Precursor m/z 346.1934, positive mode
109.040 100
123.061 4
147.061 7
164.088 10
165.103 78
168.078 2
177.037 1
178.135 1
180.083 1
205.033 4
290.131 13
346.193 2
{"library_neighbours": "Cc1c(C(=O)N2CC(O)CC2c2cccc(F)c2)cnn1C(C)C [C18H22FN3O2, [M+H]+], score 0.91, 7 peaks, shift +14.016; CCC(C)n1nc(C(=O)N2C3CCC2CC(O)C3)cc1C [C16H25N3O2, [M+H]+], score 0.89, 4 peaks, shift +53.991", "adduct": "[M+H]+", "candidate_formulas": "C14H27F4N3S (-0.2 ppm), C13H30Cl2FN5 (-0.3 ppm), C19H24FN3O2 (+2.5 ppm), C12H21F2N9O (+7.0 ppm), C18H32ClNOS (-9.2 ppm); 39 CHNOPSFCl formulas within 10 ppm", "formula": "C19H24FN3O2", "smiles": "Cc1c(C(=O)N2CC(O)CC2c2ccc(F)cc2)cnn1CC(C)C", "instrument": "Bruker timsTOF Pro 2", "collision_energy": "40 eV", "ccs": "184.0"}
